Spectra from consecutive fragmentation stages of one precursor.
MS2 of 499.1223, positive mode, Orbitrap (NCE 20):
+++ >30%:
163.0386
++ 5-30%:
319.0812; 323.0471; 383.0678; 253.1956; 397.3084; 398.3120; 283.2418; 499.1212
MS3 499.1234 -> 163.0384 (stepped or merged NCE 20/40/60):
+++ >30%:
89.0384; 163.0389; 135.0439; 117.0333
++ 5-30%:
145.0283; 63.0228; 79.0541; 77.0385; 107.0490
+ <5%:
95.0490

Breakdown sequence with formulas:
C25H23O11+ -(C16H16O8)-> C9H7O3+
ADDUCT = [M+H-H2O]+
FORMULA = C25H24O12
SMILES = O=C(C=Cc1ccc(O)c(O)c1)OC1C(O)CC(OC(=O)C=Cc2ccc(O)c(O)c2)(C(=O)O)CC1O
NAME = 1,4-Dicaffeoylquinic acid
